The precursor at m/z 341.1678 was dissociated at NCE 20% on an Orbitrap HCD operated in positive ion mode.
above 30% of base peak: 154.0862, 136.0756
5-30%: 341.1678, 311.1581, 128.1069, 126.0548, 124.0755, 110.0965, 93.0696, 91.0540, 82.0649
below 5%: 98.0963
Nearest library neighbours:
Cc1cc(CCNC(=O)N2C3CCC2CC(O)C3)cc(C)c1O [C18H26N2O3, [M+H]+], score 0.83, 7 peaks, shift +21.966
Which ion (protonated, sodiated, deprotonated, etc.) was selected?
[M+H]+
Formula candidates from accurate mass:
C12H20N8O4 (-0.7 ppm), C17H22F2N2O3 (+2.0 ppm), C14H27Cl2FN4 (+2.5 ppm); 19 CHNOPSFCl formulas within 5 ppm
Deduce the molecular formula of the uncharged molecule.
C17H22F2N2O3
Can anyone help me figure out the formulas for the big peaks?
154.0862 C8H12NO2+; 136.0756 C8H10NO+; 128.1069 C7H14NO+; 126.0548 C6H8NO2+; 124.0755 C7H10NO+; 110.0965 C7H12N+; 93.0696 C7H9+; 91.0540 C7H7+
Inferred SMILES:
CC(COc1ccc(F)cc1F)NC(=O)N1CCC2(CCO2)CC1
